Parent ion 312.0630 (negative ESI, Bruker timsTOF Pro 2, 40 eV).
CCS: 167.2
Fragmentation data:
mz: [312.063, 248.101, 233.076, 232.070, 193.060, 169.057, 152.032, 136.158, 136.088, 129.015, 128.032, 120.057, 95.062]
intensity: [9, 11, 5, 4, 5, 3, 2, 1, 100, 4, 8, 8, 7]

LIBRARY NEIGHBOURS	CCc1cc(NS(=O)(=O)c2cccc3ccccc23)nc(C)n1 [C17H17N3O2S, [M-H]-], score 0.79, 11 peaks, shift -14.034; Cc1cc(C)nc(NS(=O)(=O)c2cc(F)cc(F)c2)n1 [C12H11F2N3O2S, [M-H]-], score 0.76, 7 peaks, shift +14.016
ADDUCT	[M-H]-
FORMULA	C13H13F2N3O2S
GROUPS	sulfonamide; benzene ring; pyrimidine; aryl fluoride
SMILES	CCc1cc(NS(=O)(=O)c2ccc(F)c(F)c2)nc(C)n1
